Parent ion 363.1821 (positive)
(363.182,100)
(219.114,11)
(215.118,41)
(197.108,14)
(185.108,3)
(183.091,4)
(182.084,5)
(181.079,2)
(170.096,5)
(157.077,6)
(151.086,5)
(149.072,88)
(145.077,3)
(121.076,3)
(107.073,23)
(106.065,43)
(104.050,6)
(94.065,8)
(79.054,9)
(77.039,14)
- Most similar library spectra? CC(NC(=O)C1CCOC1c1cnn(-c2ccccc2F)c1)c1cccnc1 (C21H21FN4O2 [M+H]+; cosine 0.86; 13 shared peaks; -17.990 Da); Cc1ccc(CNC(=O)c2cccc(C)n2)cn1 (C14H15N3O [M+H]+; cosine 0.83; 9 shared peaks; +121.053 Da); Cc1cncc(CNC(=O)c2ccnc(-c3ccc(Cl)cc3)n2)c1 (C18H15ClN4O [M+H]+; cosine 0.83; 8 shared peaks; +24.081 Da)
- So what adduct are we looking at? [M+H]+
- Formula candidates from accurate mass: C21H22N4O2 (+1.5 ppm), C11H28F2N6OS2 (+3.9 ppm), C16H30F4S2 (+6.4 ppm), C12H29F2N4O2PS (+8.7 ppm), C21H27FO2S (+9.0 ppm); 68 CHNOPSFCl formulas within 10 ppm
- Predicted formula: C21H22N4O2
- Inferred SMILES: Cc1cncc(CNC(=O)C2CCOC2c2cnn(-c3ccccc3)c2)c1
- MS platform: Bruker timsTOF Pro 2
- Collision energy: stepped 20/40/60 eV
- CCS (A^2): 185.6
